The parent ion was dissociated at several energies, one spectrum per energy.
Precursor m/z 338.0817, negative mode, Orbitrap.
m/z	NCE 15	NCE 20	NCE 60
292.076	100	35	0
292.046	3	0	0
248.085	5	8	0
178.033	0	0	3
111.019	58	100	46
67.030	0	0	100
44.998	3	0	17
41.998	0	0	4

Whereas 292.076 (C13H14N3O3S-) is the most intense fragment under gentle conditions, 67.030 (C3H3N2-) prevails under harsh ones.
Question: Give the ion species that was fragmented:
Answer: [M+HCOO]-
Question: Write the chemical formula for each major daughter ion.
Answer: 292.076 C13H14N3O3S-, 111.019 C4H3N2O2-, 67.030 C3H3N2-, 44.998 CHO2-
Question: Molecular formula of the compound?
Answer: C13H15N3O3S
Question: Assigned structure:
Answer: N(CCn1cnc(C(=O)O)c1)C(=O)c1ccc(CC)s1
